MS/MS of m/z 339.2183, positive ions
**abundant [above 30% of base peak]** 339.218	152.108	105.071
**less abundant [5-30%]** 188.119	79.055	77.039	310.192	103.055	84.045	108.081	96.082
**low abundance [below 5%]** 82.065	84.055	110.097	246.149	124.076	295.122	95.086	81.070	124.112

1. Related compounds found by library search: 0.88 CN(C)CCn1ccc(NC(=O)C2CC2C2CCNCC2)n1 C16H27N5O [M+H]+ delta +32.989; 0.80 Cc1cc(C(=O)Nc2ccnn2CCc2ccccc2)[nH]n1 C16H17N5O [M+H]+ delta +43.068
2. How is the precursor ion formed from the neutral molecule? [M+H]+
3. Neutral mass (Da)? 338.2107
4. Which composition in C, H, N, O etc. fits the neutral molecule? C20H26N4O
5. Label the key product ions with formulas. 188.119 C11H14N3+, 152.108 C9H14NO+, 105.071 C8H9+, 79.055 C6H7+, 77.039 C6H5+
6. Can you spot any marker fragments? 77.039 = phenyl
7. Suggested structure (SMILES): c1ccccc1CCn1nccc1NC(=O)C1CC1C1CCNCC1
8. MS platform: Bruker timsTOF Pro 2
9. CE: stepped 20/40/60 eV
10. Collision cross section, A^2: 181.1
